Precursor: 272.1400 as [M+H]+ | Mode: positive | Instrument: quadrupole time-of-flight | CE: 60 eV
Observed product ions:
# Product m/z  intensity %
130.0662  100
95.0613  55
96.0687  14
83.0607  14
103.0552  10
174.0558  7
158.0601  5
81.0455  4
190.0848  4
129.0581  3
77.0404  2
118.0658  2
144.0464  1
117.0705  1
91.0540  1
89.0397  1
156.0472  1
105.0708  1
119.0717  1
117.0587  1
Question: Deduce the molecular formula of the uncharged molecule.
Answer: C15H17N3O2
Question: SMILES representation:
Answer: COC(=O)c1ccc2c(c1)CCN2Cc1cncn1C
